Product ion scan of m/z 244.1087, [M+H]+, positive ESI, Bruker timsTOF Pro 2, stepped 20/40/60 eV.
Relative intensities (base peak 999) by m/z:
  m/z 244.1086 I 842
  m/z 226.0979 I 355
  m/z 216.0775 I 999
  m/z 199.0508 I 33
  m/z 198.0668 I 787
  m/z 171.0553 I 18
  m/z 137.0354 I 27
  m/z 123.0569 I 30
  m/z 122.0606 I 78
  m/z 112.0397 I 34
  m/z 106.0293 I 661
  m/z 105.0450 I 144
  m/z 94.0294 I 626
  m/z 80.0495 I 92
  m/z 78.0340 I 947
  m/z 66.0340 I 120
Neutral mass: 243.1008. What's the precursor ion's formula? C13H14N3O2+. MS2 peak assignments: 226.0979 C13H12N3O+, 216.0775 C11H10N3O2+, 198.0668 C11H8N3O+, 106.0293 C6H4NO+, 105.0450 C6H5N2+, 94.0294 C5H4NO+, 78.0340 C5H4N+, 66.0340 C4H4N+. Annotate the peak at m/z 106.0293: C6H4NO+. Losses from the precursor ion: H2O (water) to 226.0979; C2H4 (ethylene) to 216.0775; C2H6O (ethanol) to 198.0668. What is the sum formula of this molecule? C13H13N3O2. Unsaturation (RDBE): 9. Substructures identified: amide; pyridine. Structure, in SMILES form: CCOc1cccc(NC(=O)c2cccnc2)n1.
